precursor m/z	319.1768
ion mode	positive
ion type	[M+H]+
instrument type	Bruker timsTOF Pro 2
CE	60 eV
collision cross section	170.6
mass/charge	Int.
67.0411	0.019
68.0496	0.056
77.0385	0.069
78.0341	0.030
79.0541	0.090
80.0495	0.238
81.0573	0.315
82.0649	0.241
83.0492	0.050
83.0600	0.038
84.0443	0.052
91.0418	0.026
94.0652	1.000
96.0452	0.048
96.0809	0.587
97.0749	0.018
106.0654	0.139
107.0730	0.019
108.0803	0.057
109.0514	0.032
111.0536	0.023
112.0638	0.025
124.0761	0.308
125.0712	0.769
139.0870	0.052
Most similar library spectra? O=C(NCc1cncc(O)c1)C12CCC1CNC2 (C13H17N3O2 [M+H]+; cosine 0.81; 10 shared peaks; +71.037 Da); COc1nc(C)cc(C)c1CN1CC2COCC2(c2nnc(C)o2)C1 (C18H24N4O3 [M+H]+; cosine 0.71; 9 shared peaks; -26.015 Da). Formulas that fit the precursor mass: C16H22N4O3 (+1.0 ppm), C13H26ClF3N2O (+3.0 ppm), C12H26F3N2O2P (+3.5 ppm), C15H26O7 (+5.2 ppm), C13H26N4O3S (-9.5 ppm); 24 CHNOPSFCl formulas within 10 ppm. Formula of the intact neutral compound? C16H22N4O3. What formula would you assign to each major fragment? 125.0712 C6H9N2O+, 124.0761 C7H10NO+, 96.0809 C6H10N+, 94.0652 C6H8N+, 81.0573 C5H7N+. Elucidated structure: Cn1cccc1C1COCCN1Cc1cc(=O)n(C)c(=O)n1C. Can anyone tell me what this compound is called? 1,3-dimethyl-6-{[3-(1-methyl-1H-pyrrol-2-yl)morpholin-4-yl]methyl}-1,2,3,4-tetrahydropyrimidine-2,4-dione.
